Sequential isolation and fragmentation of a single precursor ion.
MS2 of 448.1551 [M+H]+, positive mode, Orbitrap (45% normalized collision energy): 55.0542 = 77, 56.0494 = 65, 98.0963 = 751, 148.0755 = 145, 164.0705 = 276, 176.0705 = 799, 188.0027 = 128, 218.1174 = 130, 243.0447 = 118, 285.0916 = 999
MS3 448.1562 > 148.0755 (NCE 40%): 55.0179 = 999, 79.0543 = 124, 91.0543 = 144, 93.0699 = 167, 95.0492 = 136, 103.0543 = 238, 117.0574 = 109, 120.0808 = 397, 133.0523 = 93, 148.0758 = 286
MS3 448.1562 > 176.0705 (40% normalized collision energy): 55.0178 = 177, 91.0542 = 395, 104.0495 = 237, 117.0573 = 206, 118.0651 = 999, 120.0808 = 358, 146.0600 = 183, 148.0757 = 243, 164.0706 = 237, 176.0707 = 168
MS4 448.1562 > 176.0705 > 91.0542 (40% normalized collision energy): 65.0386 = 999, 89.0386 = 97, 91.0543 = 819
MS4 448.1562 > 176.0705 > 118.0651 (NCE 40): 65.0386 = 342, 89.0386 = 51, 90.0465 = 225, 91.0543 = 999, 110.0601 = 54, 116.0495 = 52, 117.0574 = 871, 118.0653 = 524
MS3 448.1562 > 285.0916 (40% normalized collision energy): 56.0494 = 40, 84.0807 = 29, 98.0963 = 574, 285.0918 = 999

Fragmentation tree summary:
C23H28Cl2N3O2+ -(C14H18Cl2N2O)-> C9H10NO+
C23H28Cl2N3O2+ -(C13H18Cl2N2)-> C10H10NO2+ -(C3H3NO2)-> C7H7+
C23H28Cl2N3O2+ -(C13H18Cl2N2)-> C10H10NO2+ -(C2H2O2)-> C8H8N+
C23H28Cl2N3O2+ -(C9H9NO2)-> C14H19Cl2N2+
Q: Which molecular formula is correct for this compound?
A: C23H27Cl2N3O2
Q: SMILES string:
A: O=C1CCc2ccc(OCCCCN3CCN(c4cccc(Cl)c4Cl)CC3)cc2N1
Q: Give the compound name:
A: Aripiprazole
